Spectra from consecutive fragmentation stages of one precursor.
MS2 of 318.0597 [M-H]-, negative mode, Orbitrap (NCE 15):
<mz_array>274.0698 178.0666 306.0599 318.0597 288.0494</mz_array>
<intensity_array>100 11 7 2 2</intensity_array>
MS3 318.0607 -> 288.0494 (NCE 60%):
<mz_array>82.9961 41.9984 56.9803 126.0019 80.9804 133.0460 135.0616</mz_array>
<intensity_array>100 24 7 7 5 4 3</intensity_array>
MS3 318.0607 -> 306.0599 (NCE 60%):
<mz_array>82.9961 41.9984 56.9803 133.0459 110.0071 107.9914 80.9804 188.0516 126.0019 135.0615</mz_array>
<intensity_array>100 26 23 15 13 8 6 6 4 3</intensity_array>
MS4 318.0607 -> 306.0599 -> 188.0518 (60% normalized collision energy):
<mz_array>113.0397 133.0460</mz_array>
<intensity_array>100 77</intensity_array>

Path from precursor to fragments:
C16H13FNO3S- -(CH2O)-> C15H11FNO2S-
C16H13FNO3S- -(C)-> C15H13FNO3S-
formula	C16H14FNO3S
smiles	c1cc(C2CC2C(=O)NCc2ccc(C(=O)O)s2)ccc1F
